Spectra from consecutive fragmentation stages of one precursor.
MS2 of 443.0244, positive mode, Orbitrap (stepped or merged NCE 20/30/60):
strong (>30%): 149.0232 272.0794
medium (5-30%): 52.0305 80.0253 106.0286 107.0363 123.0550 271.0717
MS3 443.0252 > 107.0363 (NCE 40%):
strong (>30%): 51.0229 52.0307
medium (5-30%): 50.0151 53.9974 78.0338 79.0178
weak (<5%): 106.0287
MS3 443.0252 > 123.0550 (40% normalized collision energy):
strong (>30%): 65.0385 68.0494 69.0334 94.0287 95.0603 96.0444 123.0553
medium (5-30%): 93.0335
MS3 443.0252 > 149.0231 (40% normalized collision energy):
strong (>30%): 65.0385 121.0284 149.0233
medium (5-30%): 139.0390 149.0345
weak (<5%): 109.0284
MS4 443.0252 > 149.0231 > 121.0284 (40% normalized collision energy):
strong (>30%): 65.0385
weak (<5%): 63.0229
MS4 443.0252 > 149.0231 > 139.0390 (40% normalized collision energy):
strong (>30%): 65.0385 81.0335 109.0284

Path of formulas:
C20H16BrN2O5+ -(C14H11BrNO4)-> C6H5NO+
C20H16BrN2O5+ -(C14H9BrO4)-> C6H7N2O+
C20H16BrN2O5+ -(C12H11BrN2O2)-> C8H5O3+ -(CO)-> C7H5O2+
- What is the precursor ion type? [M+H]+
- Formula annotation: C20H15BrN2O5
- Structure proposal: O=C(NN=Cc1ccc(COc2ccc(Br)cc2)o1)c1ccc2c(c1)OCO2
